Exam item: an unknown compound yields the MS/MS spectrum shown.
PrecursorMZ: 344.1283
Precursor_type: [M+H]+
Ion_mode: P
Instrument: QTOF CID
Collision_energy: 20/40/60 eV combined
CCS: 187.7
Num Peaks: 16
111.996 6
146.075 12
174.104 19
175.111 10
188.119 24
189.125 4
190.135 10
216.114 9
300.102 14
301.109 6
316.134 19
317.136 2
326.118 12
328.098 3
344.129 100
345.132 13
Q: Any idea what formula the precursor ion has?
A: C17H19ClN5O+
Q: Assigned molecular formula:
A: C17H18ClN5O
Q: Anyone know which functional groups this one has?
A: amide, pyridine, pyrazole, aryl chloride
Q: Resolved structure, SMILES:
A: Cc1nn(C)c2nc(C(C)C)cc(C(=O)Nc3ccc(Cl)cn3)c12
